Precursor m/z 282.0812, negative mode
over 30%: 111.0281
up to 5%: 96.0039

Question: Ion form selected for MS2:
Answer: [M-H]-
Question: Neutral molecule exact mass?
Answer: 283.0878
Question: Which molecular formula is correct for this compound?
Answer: C13H17NO4S
Question: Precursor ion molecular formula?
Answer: C13H16NO4S-
Question: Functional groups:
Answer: carboxylic acid; amide; morpholine; thiophene
Question: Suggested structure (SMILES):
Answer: CCc1ccc(C(=O)N2CCOCC2CC(=O)O)s1
Question: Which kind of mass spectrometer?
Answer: Bruker timsTOF Pro 2
Question: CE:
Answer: 40 eV
